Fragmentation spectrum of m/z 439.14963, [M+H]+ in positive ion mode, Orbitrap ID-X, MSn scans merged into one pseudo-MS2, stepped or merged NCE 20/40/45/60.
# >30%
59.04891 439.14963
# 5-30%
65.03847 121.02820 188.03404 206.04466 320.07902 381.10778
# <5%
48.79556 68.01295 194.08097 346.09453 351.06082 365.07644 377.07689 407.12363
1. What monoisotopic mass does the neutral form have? 438.1427
2. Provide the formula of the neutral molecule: C23H22N2O7
3. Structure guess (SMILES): COCCn1c(-c2cc(OC)c(OC)c(OC)c2)nc2oc3ccccc3c(=O)c2c1=O
